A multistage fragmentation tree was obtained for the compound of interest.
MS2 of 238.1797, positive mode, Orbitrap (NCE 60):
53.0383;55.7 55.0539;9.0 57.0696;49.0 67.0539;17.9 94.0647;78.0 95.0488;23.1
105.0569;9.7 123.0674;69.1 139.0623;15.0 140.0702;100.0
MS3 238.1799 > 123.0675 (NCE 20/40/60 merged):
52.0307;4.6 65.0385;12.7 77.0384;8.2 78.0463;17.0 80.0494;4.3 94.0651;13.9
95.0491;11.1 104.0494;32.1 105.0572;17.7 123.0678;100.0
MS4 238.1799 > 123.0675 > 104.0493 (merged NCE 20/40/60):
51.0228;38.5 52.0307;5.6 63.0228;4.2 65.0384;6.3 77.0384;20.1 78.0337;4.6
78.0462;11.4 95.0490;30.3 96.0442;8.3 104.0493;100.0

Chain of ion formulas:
C14H24NO2+ -(C7H15O)-> C7H9NO+ -(H3O)-> C7H6N+
{"adduct": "[M+H]+", "formula": "C14H23NO2", "smiles": "CC(C)(C)CC(C)Cc1cc(C)cc(=O)n1O", "name": "Piroctone"}
